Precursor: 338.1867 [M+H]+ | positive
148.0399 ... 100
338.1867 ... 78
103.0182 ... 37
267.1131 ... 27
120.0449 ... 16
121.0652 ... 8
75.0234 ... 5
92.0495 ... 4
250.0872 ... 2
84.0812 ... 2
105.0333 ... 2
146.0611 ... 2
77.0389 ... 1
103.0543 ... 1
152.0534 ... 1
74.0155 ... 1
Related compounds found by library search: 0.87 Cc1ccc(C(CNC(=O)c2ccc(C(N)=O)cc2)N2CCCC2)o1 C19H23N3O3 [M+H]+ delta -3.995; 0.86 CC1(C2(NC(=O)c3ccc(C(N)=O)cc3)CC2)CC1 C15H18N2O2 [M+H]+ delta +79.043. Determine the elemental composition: C20H23N3O2. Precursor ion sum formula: C20H24N3O2+. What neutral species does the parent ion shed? C4H9N (pyrrolidine) to 267.1131. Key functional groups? amide; tertiary amine; benzene ring; pyrrolidine. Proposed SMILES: NC(=O)c1ccc(C(=O)Nc2ccc(CCN3CCCC3)cc2)cc1. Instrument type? Bruker timsTOF Pro 2. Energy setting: 20/40/60 eV combined. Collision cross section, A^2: 184.5.
